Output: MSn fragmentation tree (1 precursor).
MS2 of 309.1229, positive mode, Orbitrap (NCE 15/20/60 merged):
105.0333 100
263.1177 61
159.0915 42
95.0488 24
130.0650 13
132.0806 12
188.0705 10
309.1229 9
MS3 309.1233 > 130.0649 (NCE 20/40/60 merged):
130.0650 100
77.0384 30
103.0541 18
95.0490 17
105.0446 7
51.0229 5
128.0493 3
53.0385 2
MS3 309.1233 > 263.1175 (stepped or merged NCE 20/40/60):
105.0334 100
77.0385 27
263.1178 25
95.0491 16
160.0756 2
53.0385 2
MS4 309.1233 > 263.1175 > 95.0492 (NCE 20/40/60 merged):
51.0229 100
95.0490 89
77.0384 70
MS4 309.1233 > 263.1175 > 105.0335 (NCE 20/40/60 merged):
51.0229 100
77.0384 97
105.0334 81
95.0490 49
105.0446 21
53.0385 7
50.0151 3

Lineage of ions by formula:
C18H17N2O3+ -(C9H9NO3)-> C9H8N+
C18H17N2O3+ -(CH2O2)-> C17H15N2O+ -(C10H10N2)-> C7H5O+
1. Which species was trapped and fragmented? [M+H]+
2. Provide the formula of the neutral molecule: C18H16N2O3
3. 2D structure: c1(C(=O)NC(Cc2c[nH]c3ccccc23)C(=O)O)ccccc1
4. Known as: N-benzoyltryptophan
